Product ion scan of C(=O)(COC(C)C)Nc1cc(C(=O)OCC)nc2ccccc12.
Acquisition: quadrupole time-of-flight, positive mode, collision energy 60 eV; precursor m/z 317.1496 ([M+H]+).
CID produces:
abundant (30-100%): m/z 116.050; 129.045; 143.061; 155.061
less abundant (5-30%): m/z 102.034; 128.050; 144.052
low abundance (0-5%): m/z 89.039
Ion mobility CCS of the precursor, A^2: 175.2
